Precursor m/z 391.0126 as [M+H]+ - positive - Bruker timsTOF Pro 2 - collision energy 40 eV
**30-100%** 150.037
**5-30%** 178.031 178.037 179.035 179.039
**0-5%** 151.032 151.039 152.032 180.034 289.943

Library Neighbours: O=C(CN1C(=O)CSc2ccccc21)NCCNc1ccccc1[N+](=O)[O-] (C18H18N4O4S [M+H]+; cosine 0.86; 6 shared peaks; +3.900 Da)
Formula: C17H15BrN2O2S
Precursor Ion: C17H16BrN2O2S+
Rdbe: 11
Smiles: Cc1ccc(NC(=O)CN2C(=O)CSc3ccccc32)c(Br)c1
Name: N-(2-bromo-4-methylphenyl)-2-(3-oxo-3,4-dihydro-2H-1,4-benzothiazin-4-yl)acetamide
